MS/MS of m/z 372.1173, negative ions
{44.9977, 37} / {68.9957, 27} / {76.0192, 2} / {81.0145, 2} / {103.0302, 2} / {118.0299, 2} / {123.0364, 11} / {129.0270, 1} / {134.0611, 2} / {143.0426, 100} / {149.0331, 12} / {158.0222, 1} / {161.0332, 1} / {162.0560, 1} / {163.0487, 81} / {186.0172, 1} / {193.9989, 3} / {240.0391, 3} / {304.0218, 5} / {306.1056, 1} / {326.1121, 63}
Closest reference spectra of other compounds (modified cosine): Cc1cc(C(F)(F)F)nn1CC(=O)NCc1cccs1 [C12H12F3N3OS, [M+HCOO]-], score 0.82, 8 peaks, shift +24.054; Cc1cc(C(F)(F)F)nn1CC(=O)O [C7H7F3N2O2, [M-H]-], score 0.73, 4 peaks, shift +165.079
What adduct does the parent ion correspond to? [M+HCOO]-
Formula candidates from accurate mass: C15H16F3N3O2 (-1.1 ppm), C10H17ClF3N7 (+1.5 ppm), C12H23ClFN3O2S (+2.3 ppm), C10H19F2N5O3S (+4.4 ppm), C12H26ClN3OS2 (-4.5 ppm); 28 CHNOPSFCl formulas within 5 ppm
Write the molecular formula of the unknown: C15H16F3N3O2
Can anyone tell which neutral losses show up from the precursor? CH2O2 (formic acid from the adduct) to 326.1121
Give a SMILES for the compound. COc1ccc(CNC(=O)Cn2nc(C(F)(F)F)cc2C)cc1
MS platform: Orbitrap ID-X, MSn scans merged into one pseudo-MS2
CE: NCE 15/20/40/60 merged
